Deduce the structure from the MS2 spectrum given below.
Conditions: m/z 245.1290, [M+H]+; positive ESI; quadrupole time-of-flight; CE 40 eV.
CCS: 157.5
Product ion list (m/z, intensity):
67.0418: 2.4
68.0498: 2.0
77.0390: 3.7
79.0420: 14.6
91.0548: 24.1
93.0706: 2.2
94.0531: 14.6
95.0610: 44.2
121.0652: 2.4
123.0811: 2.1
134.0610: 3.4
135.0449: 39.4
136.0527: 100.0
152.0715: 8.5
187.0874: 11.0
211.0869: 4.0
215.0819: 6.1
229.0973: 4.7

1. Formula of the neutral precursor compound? C14H16N2O2
2. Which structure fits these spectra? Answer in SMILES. c1(NCc2cccc(OC)c2OC)cccnc1
